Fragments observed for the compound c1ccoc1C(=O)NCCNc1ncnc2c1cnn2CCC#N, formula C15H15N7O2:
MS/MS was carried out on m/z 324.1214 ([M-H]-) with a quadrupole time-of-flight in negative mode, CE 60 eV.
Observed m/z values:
strong (>30%): 107.0365 134.0473 [C5H4N5-] 160.0630 [C7H6N5-]
medium (5-30%): 90.0096 92.0257 105.0331 133.0508 [C6H5N4-]
weak (<5%): 176.0572
CCS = 179.2
